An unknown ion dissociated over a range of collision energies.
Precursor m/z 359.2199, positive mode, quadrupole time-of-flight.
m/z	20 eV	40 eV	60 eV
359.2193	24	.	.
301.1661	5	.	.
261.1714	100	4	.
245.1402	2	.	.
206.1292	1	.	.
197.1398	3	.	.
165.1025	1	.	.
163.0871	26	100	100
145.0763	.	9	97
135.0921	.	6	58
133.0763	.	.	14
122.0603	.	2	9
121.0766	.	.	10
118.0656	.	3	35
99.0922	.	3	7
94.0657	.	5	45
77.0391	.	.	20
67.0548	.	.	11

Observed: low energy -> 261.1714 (C14H21N4O+) base peak; high energy -> 163.0871 (C9H11N2O+) base peak.
ADDUCT	[M+H]+
FRAGMENTS	261.1714 C14H21N4O+, 163.0871 C9H11N2O+, 145.0763 C9H9N2+, 135.0921 C8H11N2+, 133.0763 C8H9N2+, 118.0656 C8H8N+, 67.0548 C5H7+
FORMULA	C18H26N6O2
SMILES	CCc1nc(CN2CCN(C(=O)c3cnc(C)nc3C(C)C)CC2)no1
